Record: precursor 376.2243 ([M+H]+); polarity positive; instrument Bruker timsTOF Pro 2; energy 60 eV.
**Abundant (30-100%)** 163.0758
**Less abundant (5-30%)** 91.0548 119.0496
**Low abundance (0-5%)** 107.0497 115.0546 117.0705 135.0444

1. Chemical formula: C20H29N3O4
2. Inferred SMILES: O=C(CCNC(=O)NC1CCCCC1)NCCc1ccc2c(c1)OCCO2
3. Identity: 3-[(cyclohexylcarbamoyl)amino]-N-[2-(2,3-dihydro-1,4-benzodioxin-6-yl)ethyl]propanamide
